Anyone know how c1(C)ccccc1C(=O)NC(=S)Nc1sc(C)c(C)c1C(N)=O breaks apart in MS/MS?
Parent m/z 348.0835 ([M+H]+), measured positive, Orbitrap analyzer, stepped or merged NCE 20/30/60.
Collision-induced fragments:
  91.0538;28 C7H7+
  109.0644;9
  119.0487;100 C8H7O+
  331.0565;15 C16H15N2O2S2+
